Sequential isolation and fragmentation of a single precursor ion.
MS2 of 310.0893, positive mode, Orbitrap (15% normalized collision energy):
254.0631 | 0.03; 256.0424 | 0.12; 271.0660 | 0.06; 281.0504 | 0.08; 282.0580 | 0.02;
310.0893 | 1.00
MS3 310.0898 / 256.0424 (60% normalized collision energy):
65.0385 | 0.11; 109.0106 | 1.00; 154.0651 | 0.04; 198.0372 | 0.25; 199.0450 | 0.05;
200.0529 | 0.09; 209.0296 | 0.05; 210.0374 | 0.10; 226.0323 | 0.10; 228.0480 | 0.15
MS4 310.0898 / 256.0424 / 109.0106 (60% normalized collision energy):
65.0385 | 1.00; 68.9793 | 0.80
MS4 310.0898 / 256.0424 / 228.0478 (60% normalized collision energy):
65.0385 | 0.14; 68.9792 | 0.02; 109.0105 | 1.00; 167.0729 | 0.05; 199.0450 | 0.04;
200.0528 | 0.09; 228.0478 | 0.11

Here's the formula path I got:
C18H16NO2S+, minus C4H6 gives C14H10NO2S+, minus CO gives C13H10NOS+
ADDUCT	[M+H]+
FORMULA	C18H15NO2S
SMILES	C#CCOc1ccc(-c2nc3ccccc3s2)cc1OCC
